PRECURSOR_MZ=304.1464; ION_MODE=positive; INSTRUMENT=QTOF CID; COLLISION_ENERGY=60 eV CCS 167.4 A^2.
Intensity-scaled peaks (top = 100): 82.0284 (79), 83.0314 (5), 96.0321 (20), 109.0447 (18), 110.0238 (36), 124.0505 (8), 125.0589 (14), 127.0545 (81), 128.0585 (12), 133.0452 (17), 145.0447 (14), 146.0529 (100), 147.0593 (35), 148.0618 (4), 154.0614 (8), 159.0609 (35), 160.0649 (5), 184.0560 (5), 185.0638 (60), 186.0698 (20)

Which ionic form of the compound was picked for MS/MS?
[M+H]+
Possible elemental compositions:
C16H18FN3O2 (+2.7 ppm), C15H23ClFNO2 (-3.3 ppm), C13H22ClF4N (+4.7 ppm), C11H24F2NO4P (-6.5 ppm); 27 CHNOPSFCl formulas within 10 ppm
Which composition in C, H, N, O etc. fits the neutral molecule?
C16H18FN3O2
Q: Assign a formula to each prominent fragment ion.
146.0529 C10H7F+, 127.0545 C10H7+, 109.0447 C7H6F+, 96.0321 C4H4N2O+, 82.0284 C4H4NO+
Which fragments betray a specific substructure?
109.0447 = fluorobenzyl
2D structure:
CCOc1cc(N2CC(O)CC2c2cccc(F)c2)ncn1
